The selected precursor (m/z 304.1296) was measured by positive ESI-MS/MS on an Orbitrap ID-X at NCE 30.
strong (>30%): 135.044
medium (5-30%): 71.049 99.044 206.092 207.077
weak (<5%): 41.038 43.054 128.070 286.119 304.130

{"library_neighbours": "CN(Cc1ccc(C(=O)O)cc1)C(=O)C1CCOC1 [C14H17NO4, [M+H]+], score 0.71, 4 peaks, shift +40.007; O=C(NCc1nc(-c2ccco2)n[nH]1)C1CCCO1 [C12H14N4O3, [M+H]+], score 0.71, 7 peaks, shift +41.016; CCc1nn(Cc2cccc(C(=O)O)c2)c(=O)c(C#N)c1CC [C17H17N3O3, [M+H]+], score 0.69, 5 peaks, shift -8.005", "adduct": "[M+H]+", "neutral_mass": "303.1219", "formula": "C15H17N3O4", "precursor_ion": "C15H18N3O4+", "smiles": "COc1ccc(-c2nc(CNC(=O)C3CCOC3)no2)cc1", "name": "N-{[5-(4-METHOXYPHENYL)-1,2,4-OXADIAZOL-3-YL]METHYL}OXOLANE-3-CARBOXAMIDE"}
